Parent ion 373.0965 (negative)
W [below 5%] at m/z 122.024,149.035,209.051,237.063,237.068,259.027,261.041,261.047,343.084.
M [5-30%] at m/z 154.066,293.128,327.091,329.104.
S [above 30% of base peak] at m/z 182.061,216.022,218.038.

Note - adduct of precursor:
[M-H]-
Provide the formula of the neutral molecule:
C19H19ClN2O4
Any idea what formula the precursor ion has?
C19H18ClN2O4-
What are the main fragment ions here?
327.091 C18H16ClN2O2-, 293.128 C18H17N2O2-, 218.038 C12H9ClNO-, 216.022 C12H7ClNO-, 182.061 C12H8NO-
Determine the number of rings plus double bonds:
11
Translate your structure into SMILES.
CC1(C(=O)O)CCN(C(=O)c2ccc(=O)n(Cc3ccccc3Cl)c2)C1
Which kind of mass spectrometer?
Bruker timsTOF Pro 2
Collision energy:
40 eV
Collision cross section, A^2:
184.9
